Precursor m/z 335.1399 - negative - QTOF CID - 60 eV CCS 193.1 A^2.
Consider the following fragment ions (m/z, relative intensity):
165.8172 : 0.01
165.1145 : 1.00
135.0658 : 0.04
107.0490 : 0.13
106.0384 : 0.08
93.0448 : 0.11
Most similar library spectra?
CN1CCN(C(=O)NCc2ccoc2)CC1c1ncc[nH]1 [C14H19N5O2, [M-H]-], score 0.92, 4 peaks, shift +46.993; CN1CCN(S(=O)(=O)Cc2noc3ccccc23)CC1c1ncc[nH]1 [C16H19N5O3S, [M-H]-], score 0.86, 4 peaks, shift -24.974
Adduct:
[M+Cl]-
What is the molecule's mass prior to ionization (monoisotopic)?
300.1699
What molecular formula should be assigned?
C15H20N6O
What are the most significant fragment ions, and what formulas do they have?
165.1145 C8H13N4-; 135.0658 C6H7N4-; 93.0448 C5H5N2-
Rings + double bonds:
9
Identify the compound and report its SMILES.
Cc1cncc(NC(=O)N2CCN(C)C(c3ncc[nH]3)C2)c1
